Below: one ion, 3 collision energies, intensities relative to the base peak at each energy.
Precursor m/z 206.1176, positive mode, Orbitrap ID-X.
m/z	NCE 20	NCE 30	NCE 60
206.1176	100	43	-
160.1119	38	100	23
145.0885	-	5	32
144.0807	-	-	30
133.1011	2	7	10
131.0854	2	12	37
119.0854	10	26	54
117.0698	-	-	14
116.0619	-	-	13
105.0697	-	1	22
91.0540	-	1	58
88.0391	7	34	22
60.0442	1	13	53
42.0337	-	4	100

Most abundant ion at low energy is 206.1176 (C12H16NO2+); at high energy it is 42.0337 (C2H4N+).
How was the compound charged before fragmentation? [M+H]+
Fragment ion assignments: 160.1119 C11H14N+; 145.0885 C10H11N+; 144.0807 C10H10N+; 133.1011 C10H13+; 131.0854 C10H11+; 119.0854 C9H11+; 117.0698 C9H9+; 116.0619 C9H8+
Deduce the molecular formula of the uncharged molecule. C12H15NO2
Can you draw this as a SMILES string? Cc1cccc2c1CCN(CC(=O)O)C2
